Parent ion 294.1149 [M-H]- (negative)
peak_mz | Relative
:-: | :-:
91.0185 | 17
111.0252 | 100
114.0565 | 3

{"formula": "C15H18FNO4", "smiles": "O=C(O)C1CCN(C(=O)CCCOc2ccc(F)cc2)C1", "instrument": "Bruker timsTOF Pro 2", "collision_energy": "60 eV", "ccs": "168.3"}
